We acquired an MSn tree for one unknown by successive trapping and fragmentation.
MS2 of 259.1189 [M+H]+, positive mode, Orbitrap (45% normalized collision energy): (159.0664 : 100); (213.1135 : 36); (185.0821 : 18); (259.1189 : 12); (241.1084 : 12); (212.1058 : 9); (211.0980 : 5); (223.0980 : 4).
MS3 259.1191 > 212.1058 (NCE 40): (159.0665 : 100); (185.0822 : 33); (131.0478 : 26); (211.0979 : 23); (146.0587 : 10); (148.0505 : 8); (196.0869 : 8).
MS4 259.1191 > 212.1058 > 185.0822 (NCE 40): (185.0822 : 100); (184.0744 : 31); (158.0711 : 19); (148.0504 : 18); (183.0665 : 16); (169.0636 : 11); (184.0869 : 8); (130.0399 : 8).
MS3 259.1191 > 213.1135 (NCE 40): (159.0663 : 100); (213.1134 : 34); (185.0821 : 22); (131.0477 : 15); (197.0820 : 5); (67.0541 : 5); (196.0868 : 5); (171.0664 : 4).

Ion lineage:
C13H15N4O2+ -(CH3O2)-> C12H12N4+ -(C2H3)-> C10H9N4+
C13H15N4O2+ -(CH2O2)-> C12H13N4+
Question: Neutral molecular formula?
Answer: C13H14N4O2
Question: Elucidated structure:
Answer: O=C(O)C1CCN(c2ccc3nccnc3n2)CC1
